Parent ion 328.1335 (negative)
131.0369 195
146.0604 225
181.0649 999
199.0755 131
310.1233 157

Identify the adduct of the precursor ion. [M-H]-. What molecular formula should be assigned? C22H19NO2. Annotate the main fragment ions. 310.1233 C22H16NO-, 181.0649 C13H9O-, 146.0604 C9H8NO-, 131.0369 C8H5NO-. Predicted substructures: amide, ketone, benzene ring. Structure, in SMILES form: CCc1ccccc1NC(=O)c1ccc(C(=O)c2ccccc2)cc1. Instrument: Orbitrap ID-X. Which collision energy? NCE 60%.
